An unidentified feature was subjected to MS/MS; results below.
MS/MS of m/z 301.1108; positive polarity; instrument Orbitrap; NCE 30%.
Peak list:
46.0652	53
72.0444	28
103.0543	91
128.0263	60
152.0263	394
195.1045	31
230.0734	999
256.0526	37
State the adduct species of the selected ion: [M+H]+. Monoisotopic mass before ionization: 300.1029. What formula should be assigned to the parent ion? C17H18ClN2O+. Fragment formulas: 256.0526 C15H11ClNO+, 230.0734 C14H13ClN+, 195.1045 C14H13N+, 152.0263 C8H7ClN+, 128.0263 C6H7ClN+, 103.0543 C8H7+, 46.0652 C2H8N+. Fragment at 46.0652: C2H8N+. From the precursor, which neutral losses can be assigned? C2H7N (dimethylamine or ethylamine) to 256.0526. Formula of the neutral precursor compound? C17H17ClN2O. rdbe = 10. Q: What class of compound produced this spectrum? Organoheterocyclic compounds / Benzoxazines. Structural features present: aniline nitrogen, benzene ring, aryl chloride. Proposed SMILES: CCN=C1Nc2ccc(Cl)cc2C(C)(c2ccccc2)O1.
